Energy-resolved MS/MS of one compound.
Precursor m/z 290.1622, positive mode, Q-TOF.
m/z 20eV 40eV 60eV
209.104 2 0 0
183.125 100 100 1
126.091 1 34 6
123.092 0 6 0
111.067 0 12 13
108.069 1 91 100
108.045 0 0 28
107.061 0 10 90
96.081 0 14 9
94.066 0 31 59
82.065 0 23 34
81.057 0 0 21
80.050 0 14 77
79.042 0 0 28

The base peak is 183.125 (C8H15N4O+) when the collision energy is low and 108.069 (C6H8N2+) when it is high.
Adduct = [M+H]+
Fragments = 183.125 C8H15N4O+, 108.069 C6H8N2+, 108.045 C6H6NO+, 107.061 C6H7N2+, 82.065 C5H8N+, 81.057 C5H7N+, 80.050 C5H6N+, 79.042 C5H5N+
Formula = C14H19N5O2
Smiles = COC1CN(C(=O)c2[nH]ccc2C)CC1c1cn(C)nn1
